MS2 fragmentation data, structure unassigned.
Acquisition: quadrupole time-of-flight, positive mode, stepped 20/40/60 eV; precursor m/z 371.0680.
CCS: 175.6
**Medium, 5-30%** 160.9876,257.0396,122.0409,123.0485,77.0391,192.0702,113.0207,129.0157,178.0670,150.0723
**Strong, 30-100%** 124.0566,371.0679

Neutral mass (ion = [M+H]+): 371.0680 - 1.0073 = 370.0607 Da.
Of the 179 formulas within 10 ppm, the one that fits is C16H13F3N2O3S (+2.2 ppm, RDBE 10).
Main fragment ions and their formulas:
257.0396 C10H10FN2O3S+, loss of C6H4F2
77.0391 C6H5+, loss of C10H9F3N2O3S; phenyl
Candidate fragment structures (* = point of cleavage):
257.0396 *S(=O)(=O)NC1CCN(c2ccccc2F)C1=O
77.0391 *c1ccccc1*
Verdict: O=C1C(NS(=O)(=O)c2c(F)cccc2F)CCN1c1ccccc1F (formula C16H13F3N2O3S).
